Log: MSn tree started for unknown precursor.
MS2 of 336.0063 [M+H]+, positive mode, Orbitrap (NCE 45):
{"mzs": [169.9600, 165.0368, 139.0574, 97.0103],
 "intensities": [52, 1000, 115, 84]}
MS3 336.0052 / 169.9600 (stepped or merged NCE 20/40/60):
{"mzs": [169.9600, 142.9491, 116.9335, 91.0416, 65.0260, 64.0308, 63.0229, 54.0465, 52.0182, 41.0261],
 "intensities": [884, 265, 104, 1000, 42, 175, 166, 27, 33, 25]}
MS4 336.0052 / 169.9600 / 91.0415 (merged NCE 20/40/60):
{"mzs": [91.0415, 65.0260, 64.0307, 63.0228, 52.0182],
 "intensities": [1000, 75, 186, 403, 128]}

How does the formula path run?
C15H15BrNOS+, minus C9H10OS gives C6H5BrN+, minus Br gives C6H5N+
Identify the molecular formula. C15H14BrNOS. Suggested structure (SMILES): O=C(Nc1ccc(Br)cc1)c1cc2c(s1)CCCC2. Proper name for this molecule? N-(4-bromophenyl)-4,5,6,7-tetrahydro-1-benzothiophene-2-carboxamide.
